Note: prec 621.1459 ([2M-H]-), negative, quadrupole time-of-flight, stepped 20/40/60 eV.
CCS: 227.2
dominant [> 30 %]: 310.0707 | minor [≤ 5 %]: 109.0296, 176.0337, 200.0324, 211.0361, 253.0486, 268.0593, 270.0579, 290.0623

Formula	C15H12F3NO3
Fragments	268.0593 C13H9F3NO2-
Groups	amide; phenol; benzene ring; aryl fluoride
Name	3,5-dihydroxy-N-methyl-N-[(3,4,5-trifluorophenyl)methyl]benzamide
Smiles	CN(Cc1cc(F)c(F)c(F)c1)C(=O)c1cc(O)cc(O)c1
